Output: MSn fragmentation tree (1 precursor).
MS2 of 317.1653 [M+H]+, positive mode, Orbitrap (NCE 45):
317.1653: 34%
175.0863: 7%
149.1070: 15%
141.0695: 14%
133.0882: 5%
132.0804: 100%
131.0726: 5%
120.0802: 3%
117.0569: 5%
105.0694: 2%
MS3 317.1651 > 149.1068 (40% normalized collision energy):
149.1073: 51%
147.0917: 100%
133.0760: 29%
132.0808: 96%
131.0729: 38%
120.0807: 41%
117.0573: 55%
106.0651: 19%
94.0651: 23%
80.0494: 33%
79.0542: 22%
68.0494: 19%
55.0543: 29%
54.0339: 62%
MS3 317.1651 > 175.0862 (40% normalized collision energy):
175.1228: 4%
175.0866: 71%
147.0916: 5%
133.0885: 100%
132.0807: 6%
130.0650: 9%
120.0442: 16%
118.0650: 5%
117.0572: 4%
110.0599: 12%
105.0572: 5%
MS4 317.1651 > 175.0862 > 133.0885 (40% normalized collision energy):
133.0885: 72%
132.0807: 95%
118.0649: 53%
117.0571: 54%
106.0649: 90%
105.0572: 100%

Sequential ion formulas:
C21H21N2O+ -(C12H8O)-> C9H13N2+
C21H21N2O+ -(C11H10)-> C10H11N2O+ -(CNO)-> C9H11N+
What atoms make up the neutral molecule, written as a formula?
C21H20N2O
SMILES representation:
c1(CNC(=O)Cc2cccc3ccccc23)ccc(C2CC2)nc1
